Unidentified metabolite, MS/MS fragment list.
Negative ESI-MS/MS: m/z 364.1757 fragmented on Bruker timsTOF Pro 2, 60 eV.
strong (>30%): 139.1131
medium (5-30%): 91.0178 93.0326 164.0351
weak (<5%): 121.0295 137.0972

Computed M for [M+HCOO]-: 364.1757 - 44.9982 = 319.1775
Searched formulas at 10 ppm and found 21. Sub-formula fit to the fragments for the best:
C18H25NO4 -2.7 ppm, 100%
C14H21N7O2 +5.7 ppm, 100%
C19H21N5 -6.9 ppm, 100%
C19H23F2NO +8.5 ppm, 100%
The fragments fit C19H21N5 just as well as C18H25NO4, but the true formula is C18H25NO4 (-2.7 ppm, RDBE 7).
Subformula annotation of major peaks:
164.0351 C8H6NO3-, loss of C11H20O3
139.1131 C9H15O-, loss of C10H11NO5
137.0972 C9H13O-, loss of C10H13NO5
93.0326 C6H5O-, loss of C13H21NO5
91.0178 C6H3O-, loss of C13H23NO5
Substructure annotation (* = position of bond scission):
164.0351 *NC(=O)c1ccc2c(c1)OCO2
139.1131 *C(CO)CC1CCCCC1
Assigned: N-[2-(cyclohexylmethyl)-3-hydroxypropyl]-1,3-dioxaindane-5-carboxamide / C18H25NO4 / C1CCCCC1CC(CO)CNC(=O)c1ccc2c(c1)OCO2
